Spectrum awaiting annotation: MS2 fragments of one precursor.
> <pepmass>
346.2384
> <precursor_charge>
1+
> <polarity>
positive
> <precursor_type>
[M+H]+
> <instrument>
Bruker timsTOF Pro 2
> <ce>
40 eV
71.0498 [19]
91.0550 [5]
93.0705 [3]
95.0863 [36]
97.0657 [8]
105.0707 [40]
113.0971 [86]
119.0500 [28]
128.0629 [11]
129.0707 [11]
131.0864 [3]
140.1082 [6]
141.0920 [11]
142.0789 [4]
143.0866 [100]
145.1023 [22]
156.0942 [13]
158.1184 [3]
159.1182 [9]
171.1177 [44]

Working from [M+H]+: M = 346.2384 - 1.0073 = 345.2311 Da.
The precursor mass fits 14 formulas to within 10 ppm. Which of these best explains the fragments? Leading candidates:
C21H31NO3 +2.1 ppm, 100%
C19H28FN5 -5.1 ppm, 65%
C15H32N5O2P +5.1 ppm, 53%
C17H27N7O +9.9 ppm, 97%
While C21H31NO3 and C17H27N7O explain an equal share of the peaks, the assignment goes to C21H31NO3 (+2.1 ppm, RDBE 7).
Observed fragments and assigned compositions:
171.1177 C13H15+, loss of C8H17NO3
145.1023 C11H13+, loss of C10H19NO3
143.0866 C11H11+, loss of C10H21NO3
113.0971 C7H13O+, loss of C14H19NO2
105.0707 C8H9+, loss of C13H23NO3
95.0863 C7H11+, loss of C14H21NO3
71.0498 C4H7O+, loss of C17H25NO2
Here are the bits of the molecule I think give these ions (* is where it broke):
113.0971 *C1CCCOC1CC
Formula C21H31NO3 - structure CCC1OCCCC1C(=O)NCC1(c2ccccc2C)CCOCC1.
